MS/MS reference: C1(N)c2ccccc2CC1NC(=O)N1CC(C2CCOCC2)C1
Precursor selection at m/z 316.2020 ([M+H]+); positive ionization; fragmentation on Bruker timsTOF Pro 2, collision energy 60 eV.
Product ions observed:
77.040 87 C6H5+
79.055 82 C6H7+
81.071 35 C6H9+
82.030 35 C4H4NO+
91.055 100 C7H7+
93.071 30 C7H9+
95.087 76 C7H11+
130.066 32 C9H8N+
Collision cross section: 186.1
